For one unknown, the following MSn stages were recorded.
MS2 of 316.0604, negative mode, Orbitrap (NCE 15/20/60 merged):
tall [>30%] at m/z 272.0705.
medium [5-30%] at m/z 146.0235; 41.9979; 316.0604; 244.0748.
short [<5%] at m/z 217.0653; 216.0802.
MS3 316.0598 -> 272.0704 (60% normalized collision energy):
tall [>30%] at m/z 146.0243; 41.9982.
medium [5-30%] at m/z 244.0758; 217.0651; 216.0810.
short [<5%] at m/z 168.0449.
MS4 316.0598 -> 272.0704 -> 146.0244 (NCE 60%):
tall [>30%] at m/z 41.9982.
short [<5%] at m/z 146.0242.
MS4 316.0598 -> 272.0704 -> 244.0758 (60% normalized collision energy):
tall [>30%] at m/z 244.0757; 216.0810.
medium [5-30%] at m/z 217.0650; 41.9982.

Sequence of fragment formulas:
C19H10NO4- -(CO2)-> C18H10NO2- -(C10H6)-> C8H4NO2-
C19H10NO4- -(CO2)-> C18H10NO2- -(CO)-> C17H10NO-
- Determine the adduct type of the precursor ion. [M-H]-
- Give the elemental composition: C19H11NO4
- Canonical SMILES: O=C(O)c1cc2ccccc2cc1N1C(=O)c2ccccc2C1=O
- Name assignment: 3-(1,3-dioxo-1,3-dihydro-2H-isoindol-2-yl)-2-naphthoic acid
